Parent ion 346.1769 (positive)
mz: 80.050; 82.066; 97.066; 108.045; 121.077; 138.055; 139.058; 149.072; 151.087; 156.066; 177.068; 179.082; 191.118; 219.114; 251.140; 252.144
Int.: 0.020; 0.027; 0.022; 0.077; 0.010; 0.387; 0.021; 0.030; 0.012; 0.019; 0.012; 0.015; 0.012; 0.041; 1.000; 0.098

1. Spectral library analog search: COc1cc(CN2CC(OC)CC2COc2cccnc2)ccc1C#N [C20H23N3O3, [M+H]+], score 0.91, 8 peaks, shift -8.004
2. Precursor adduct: [M+H]+
3. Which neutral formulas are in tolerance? C18H23N3O4 (+2.2 ppm), C13H29F2N3OS2 (-6.9 ppm), C15H27N3O4S (-7.5 ppm); 47 CHNOPSFCl formulas within 10 ppm
4. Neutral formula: C18H23N3O4
5. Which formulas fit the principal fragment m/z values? 251.140 C13H19N2O3+, 219.114 C12H15N2O2+, 149.072 C8H9N2O+, 138.055 C7H8NO2+, 108.045 C6H6NO+
6. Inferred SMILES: CCCc1cc(C(=O)N2CC(OC)CC2COc2cccnc2)no1
7. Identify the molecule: 3-{[(2R,4R)-4-methoxy-1-(5-propyl-1,2-oxazole-3-carbonyl)pyrrolidin-2-yl]methoxy}pyridine
8. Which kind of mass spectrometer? Bruker timsTOF Pro 2
9. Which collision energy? 40 eV
10. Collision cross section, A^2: 184.0
